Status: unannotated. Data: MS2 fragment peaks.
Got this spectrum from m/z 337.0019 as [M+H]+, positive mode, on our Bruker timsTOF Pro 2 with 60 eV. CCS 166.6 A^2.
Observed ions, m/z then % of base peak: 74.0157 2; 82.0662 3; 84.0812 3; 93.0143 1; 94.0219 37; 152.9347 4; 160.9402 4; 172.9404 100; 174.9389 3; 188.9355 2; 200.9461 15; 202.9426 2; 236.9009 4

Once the [M+H]+ adduct is accounted for, M = 337.0019 - 1.0073 = 335.9946 Da.
Elemental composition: C11H14BrFN2O2S, +0.8 ppm, RDBE 5.
Diagnostic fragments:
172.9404 C6H3BrF+, loss of C5H12N2O2S
94.0219 C6H3F+, loss of C5H12BrN2O2S
Matched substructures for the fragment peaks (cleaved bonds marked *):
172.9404 *c1cc(Br)ccc1F
94.0219 *c1ccc(F)c(*)c1
This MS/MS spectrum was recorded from NCC1CCCN1S(=O)(=O)c1cc(Br)ccc1F, which has the formula C11H14BrFN2O2S.
